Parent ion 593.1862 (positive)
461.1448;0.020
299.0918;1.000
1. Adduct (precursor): [M+H]+
2. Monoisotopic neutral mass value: 592.1792
3. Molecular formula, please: C28H32O14
4. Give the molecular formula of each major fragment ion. 299.0918 C17H15O5+
5. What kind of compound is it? Phenylpropanoids and polyketides > Isoflavonoids > Isoflavonoid O-glycosides
6. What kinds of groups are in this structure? alcohol, methoxy, glycoside, benzene ring
7. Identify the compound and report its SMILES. COc1ccc(-c2coc3c(OC)c(OC4OC(COC5OCC(O)(CO)C5O)C(O)C(O)C4O)ccc3c2=O)cc1
8. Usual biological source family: Rutaceae
9. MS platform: Orbitrap ID-X
10. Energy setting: 20% (normalized)
